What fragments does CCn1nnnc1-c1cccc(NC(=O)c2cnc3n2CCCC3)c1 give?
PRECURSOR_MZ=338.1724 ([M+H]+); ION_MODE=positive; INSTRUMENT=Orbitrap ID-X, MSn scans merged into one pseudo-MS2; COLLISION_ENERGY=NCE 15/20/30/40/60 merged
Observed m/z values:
m/z (Th) = 81.045; 82.052; 123.092; 149.071; 167.081; 282.135; 310.166; 338.172
Int. = 376; 192; 592; 896; 341; 513; 1000; 822
